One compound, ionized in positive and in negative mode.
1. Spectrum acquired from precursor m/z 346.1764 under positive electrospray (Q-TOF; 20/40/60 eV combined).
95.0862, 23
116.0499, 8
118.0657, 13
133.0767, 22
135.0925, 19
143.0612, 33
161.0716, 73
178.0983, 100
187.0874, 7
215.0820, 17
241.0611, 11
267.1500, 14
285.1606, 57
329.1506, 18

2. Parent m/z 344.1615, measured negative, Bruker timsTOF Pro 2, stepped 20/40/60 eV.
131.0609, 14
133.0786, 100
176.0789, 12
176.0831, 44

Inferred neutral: 345.1691 from 346.1764 as [M+H]+, 345.1688 from 344.1615 as [M-H]-
Chemical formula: C18H23N3O4
Key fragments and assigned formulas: from the [M-H]- precursor, 176.0831 C9H10N3O-, 133.0786 C8H9N2-, 131.0609 C8H7N2-
Report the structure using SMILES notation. NC(=O)N1CCc2ccc(NC(=O)C3(C(=O)O)CCCCCC3)cc21
